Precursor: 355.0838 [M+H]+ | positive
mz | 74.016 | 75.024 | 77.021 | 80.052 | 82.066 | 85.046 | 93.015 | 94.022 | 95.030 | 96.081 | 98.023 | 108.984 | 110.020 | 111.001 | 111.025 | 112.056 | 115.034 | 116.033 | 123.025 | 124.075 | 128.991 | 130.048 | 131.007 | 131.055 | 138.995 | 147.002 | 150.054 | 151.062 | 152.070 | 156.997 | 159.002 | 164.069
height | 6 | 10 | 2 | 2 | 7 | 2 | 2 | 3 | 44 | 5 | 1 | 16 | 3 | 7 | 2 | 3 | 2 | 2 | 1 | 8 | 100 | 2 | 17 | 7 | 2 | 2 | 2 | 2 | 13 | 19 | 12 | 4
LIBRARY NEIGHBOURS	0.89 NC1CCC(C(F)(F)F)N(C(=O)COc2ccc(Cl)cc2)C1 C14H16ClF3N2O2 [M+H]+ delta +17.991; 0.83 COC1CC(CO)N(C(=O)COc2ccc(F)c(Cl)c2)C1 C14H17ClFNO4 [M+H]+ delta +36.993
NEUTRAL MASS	354.0758
FORMULA	C14H15ClF4N2O2
FRAGMENTS	124.075 C7H10NO+; 108.984 C6H2Cl+; 95.030 C6H4F+
SMILES	NC1CCC(C(F)(F)F)N(C(=O)COc2ccc(F)cc2Cl)C1
INSTRUMENT	Bruker timsTOF Pro 2
COLLISION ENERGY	60 eV
CCS	170.3
